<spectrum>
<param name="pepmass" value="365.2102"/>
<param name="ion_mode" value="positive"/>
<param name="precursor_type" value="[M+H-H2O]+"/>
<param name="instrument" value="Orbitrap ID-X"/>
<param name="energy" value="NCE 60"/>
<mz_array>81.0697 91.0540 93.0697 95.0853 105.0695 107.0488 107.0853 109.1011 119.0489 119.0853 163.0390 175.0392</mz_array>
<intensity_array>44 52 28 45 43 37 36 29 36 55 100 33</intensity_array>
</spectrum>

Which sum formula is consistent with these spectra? C24H30O4
What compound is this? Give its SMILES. c1cc2ccc(=O)oc2cc1OCC1C(=C)CCC2C(C)(C)C(O)CCC12C
Best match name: Gummosin
Family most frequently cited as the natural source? Apiaceae
